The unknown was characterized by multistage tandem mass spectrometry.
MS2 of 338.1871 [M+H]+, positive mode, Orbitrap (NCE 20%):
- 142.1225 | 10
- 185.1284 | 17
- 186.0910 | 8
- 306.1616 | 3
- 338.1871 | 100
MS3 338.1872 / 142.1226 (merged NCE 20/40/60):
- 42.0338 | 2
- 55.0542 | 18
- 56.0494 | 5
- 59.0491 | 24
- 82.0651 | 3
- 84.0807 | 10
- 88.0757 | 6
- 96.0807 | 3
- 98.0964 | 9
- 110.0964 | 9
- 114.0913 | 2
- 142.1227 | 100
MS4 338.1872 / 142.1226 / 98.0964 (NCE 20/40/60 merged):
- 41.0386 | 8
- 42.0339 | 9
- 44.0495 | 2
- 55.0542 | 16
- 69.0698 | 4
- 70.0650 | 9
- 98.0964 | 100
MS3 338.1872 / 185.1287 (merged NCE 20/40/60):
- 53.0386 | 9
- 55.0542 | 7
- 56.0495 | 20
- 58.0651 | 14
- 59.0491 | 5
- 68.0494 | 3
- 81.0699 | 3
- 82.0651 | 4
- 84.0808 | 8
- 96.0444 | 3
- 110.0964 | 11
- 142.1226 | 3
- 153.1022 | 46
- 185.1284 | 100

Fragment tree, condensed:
C17H25FN3O3+, minus C9H9FN2O2 gives C8H16NO+, minus C2H4O gives C6H12N+
C17H25FN3O3+, minus C8H8FNO gives C9H17N2O2+
Based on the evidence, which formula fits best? C17H24FN3O3
Tentative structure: COCCN1CCC(NC(=O)C(=O)Nc2ccc(C)cc2F)CC1
